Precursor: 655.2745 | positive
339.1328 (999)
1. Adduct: [2M+Na]+
2. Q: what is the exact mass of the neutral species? 316.1423
3. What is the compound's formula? C17H20N2O4
4. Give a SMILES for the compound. O=C(O)C1CCCN(C(=O)CN2C(=O)CCc3ccccc32)C1
5. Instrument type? Bruker timsTOF Pro 2
6. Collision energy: stepped 20/40/60 eV
7. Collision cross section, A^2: 244.5
